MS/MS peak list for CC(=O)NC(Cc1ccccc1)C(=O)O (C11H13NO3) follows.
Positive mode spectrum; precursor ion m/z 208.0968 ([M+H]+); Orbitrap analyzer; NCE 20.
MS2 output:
**w, ≤ 5 %** 120.045
**m, 5–30 %** 162.092 [C10H12NO+]
**s, > 30 %** 120.081 [C8H10N+] 166.087 [C9H12NO2+]
